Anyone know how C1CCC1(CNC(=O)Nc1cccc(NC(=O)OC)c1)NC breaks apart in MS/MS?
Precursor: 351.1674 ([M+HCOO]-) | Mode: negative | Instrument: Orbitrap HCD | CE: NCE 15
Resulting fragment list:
- HIGH, 30-100%: 44.9977 [CHO2-], 133.0401 [C7H5N2O-], 273.1350 [C14H17N4O2-], 305.1613 [C15H21N4O3-]
- MID, 5-30%: 165.0663 [C8H9N2O2-]
- LOW, 0-5%: 139.0871 [C7H11N2O-], 223.1003
